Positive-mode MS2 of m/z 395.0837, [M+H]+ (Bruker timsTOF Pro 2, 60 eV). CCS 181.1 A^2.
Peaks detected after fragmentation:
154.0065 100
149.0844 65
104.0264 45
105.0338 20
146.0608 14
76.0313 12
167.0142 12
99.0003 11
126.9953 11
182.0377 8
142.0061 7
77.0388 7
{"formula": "C18H19ClN2O4S", "rdbe": "10", "smiles": "CC1CN(S(=O)(=O)c2cccc(C(=O)N(C)C)c2)c2cccc(Cl)c2O1", "name": "3-[(8-chloro-2-methyl-3,4-dihydro-2H-1,4-benzoxazin-4-yl)sulfonyl]-N,N-dimethylbenzamide"}
